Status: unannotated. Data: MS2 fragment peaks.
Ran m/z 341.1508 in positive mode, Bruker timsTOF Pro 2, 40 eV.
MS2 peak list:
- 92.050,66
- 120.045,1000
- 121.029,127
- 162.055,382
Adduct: [M+H]+
Formula: C19H20N2O4
Rdbe: 11
Groups: ester, amide, methoxy, benzene ring
Smiles: COC(=O)C(Cc1ccccc1)NC(=O)c1ccc(NC(C)=O)cc1
Name: methyl (2S)-2-[(4-acetamidophenyl)formamido]-3-phenylpropanoate
